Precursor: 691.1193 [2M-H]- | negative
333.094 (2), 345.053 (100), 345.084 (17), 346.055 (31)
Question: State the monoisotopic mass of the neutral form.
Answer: 346.0623
Question: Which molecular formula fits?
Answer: C16H14N2O5S
Question: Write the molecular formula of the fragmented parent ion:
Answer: C32H27N4O10S2-
Question: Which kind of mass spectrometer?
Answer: Bruker timsTOF Pro 2
Question: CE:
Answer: 20 eV
Question: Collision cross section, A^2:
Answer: 230.3
